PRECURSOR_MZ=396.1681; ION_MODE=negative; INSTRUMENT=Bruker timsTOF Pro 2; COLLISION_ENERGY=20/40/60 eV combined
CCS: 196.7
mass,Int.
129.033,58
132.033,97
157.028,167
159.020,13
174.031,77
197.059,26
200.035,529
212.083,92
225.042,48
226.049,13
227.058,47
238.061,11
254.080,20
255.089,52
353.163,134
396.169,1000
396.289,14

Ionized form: [M-H]-. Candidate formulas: C20H23N5O4 (+0.9 ppm), C16H28FNO9 (+1.4 ppm), C21H24FN5S (+4.4 ppm), C13H25F6N5S (+4.8 ppm), C18H30F3NOS2 (+8.3 ppm); 86 CHNOPSFCl formulas within 10 ppm. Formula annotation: C20H23N5O4. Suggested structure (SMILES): O=C1CCC(c2noc(-c3cccc4[nH]c(=O)[nH]c34)n2)CN1CC1CCOCC1.
